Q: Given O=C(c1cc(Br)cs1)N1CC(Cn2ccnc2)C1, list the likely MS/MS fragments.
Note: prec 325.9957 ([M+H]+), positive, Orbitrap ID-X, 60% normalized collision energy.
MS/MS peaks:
质荷比|相对强度
188.900|100
69.044|7
109.076|7
120.080|4
99.997|4
81.044|4
121.076|3
106.052|2
